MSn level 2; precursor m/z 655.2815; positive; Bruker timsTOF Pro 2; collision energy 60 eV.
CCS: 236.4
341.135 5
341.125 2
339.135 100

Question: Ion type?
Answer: [2M+Na]+
Question: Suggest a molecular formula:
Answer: C14H24N2O4S
